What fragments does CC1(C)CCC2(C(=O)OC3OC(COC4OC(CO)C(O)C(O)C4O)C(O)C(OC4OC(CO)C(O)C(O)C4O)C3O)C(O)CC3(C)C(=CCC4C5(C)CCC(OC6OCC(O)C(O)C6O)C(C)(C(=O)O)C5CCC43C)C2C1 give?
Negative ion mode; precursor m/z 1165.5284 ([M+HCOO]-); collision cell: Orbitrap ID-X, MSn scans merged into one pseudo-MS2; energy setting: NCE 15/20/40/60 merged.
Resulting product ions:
strong (>30%): 59.014 [C2H3O2-] 71.013 [C3H3O2-] 89.024 [C3H5O3-] 305.086 633.363 [C35H53O10-]
medium (5-30%): 85.029 [C4H5O2-] 101.024 [C4H5O3-] 113.024 [C5H5O3-] 125.024 [C6H5O3-]
